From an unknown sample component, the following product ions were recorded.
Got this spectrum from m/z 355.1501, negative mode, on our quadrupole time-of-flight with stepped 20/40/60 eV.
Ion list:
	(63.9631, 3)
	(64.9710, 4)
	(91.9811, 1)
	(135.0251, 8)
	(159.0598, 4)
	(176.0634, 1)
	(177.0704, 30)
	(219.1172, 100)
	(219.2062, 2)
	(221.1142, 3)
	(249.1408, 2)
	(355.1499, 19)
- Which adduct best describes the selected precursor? [M-H]-
- Suggest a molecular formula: C17H25FN2O3S
- Can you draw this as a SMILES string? C1C(CNS(=O)(=O)C(C)C)CCCN1C(=O)Cc1cccc(F)c1
